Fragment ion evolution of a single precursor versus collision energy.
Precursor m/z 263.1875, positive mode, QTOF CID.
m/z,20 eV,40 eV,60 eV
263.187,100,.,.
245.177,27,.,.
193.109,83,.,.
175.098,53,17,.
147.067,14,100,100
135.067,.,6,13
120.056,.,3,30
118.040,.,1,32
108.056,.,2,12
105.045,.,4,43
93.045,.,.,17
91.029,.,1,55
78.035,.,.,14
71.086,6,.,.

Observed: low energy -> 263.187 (C14H23N4O+) base peak; high energy -> 147.067 (C7H7N4+) base peak.
1. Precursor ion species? [M+H]+
2. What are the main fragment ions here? 245.177 C14H21N4+; 193.109 C9H13N4O+; 175.098 C9H11N4+; 147.067 C7H7N4+; 135.067 C6H7N4+; 120.056 C6H6N3+; 118.040 C6H4N3+; 93.045 C5H5N2+
3. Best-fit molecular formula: C14H22N4O
4. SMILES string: Cc1cc(C#N)nc(N(CCCO)CC(C)(C)C)n1
